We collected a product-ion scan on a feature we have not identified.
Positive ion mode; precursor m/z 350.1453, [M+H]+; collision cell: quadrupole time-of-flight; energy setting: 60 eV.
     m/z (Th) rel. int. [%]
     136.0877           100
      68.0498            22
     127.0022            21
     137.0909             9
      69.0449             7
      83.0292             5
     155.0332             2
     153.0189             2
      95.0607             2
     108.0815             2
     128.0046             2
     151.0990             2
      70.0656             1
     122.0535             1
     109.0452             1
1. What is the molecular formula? C16H20FN5OS
2. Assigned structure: c12nc(C)nn1CCCC2NC(=O)NCCSc1ccccc1F
